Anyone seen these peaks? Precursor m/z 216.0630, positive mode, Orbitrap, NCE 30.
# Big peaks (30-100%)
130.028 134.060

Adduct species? [M+Na]+. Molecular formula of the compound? C10H11NO3. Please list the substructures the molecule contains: carboxylic acid; amide; benzene ring. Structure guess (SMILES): CC(=O)N(C)c1ccccc1C(=O)O. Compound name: 2-[acetyl(methyl)amino]benzoic acid.
